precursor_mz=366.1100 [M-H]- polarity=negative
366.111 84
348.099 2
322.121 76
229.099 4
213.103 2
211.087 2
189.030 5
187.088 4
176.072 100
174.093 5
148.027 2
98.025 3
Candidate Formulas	C9H21ClF3N7OS (+1.0 ppm), C19H17N3O5 (+1.2 ppm), C12H20ClF2N7S (+4.2 ppm), C14H17F4N3O4 (+4.8 ppm), C14H21Cl2F2N5 (+8.4 ppm); 106 CHNOPSFCl formulas within 10 ppm
Formula	C19H17N3O5
Fragments	322.121 C18H16N3O3-; 189.030 C9H5N2O3-; 176.072 C10H10NO2-
Smiles	O=C(O)C1Cc2ccccc2CN1C(=O)CCc1nc(-c2ccoc2)no1
Instrument	Bruker timsTOF Pro 2
Collision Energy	20 eV
Ccs	193.8
